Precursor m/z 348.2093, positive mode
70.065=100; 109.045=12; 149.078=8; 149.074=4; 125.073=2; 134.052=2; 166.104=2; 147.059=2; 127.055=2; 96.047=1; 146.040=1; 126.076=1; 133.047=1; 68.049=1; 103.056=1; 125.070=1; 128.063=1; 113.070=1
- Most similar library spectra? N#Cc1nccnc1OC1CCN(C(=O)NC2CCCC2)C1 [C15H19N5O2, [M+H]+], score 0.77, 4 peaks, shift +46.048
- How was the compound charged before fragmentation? [M+H]+
- Best-fit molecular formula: C19H26FN3O2
- Which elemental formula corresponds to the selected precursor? C19H27FN3O2+
- Exercise: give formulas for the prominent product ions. 149.078 C10H10F+; 109.045 C7H6F+; 70.065 C4H8N+
- Calculate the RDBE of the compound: 8
- Which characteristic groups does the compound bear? amide; urea; benzene ring; pyrrolidine; aryl fluoride
- Write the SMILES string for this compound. C1CCN(C(=O)NC(C)C)C1C(=O)N1CCC(c2ccc(F)cc2)C1
- Name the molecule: (2S)-2-[3-(4-fluorophenyl)pyrrolidine-1-carbonyl]-N-(propan-2-yl)pyrrolidine-1-carboxamide
- Instrument: Bruker timsTOF Pro 2
- Energy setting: 60 eV
- CCS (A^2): 189.1
